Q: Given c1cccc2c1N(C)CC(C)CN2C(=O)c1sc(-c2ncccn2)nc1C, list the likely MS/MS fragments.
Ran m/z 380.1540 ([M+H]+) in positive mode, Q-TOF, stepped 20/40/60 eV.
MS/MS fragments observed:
| No. | Product m/z | height | assignment |
| ---: | ---: | ---: | ---: |
| 1 | 106.041 | 3 |  |
| 2 | 133.077 | 11 | C8H9N2+ |
| 3 | 136.010 | 2 | C6H4N2S+ |
| 4 | 161.072 | 12 | C9H9N2O+ |
| 5 | 176.029 | 15 | C8H6N3S+ |
| 6 | 176.131 | 2 | C11H16N2+ |
| 7 | 178.044 | 3 | C8H8N3S+ |
| 8 | 204.024 | 61 | C9H6N3OS+ |
| 9 | 380.155 | 100 | C20H22N5OS+ |
Collision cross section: 186.8
